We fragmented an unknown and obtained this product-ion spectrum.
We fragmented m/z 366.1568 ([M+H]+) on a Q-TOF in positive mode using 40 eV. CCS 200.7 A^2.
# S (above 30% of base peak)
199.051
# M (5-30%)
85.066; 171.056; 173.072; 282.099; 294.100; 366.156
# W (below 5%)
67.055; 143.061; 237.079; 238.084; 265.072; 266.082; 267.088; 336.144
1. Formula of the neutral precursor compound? C19H19N5O3
2. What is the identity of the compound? N-{1-[(oxolan-2-yl)methyl]-1H-pyrazol-4-yl}-3-(pyrazin-2-yloxy)benzamide
3. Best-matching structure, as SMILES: C1CCOC1Cn1cc(NC(=O)c2cccc(Oc3cnccn3)c2)cn1
